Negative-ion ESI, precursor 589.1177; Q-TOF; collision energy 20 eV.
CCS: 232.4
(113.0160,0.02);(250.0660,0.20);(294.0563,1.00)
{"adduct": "[2M-H]-", "formula": "C12H13N3O4S", "precursor_ion": "C24H25N6O8S2-", "smiles": "Cc1noc(C)c1CC(=O)NCc1nc(C(=O)O)cs1"}
